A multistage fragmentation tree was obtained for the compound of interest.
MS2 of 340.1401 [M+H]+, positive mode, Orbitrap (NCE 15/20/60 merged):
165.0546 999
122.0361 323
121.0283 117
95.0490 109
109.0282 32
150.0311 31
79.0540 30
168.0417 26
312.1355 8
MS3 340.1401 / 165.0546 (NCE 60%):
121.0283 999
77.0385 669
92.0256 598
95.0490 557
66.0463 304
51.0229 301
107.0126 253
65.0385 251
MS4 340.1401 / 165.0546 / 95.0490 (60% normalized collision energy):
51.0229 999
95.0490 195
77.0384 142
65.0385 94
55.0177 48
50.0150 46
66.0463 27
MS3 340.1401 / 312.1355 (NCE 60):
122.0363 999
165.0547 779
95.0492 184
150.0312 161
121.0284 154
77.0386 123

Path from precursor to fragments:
C17H18N5O3+, minus C8H9N5 gives C9H9O3+, minus C3H2O2 gives C6H7O+
C17H18N5O3+, minus N2 gives C17H18N3O3+
Elemental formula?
C17H17N5O3
Tentative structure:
c1cc(C)c(-n2cnnn2)cc1NC(=O)c1cccc(OC)c1OC
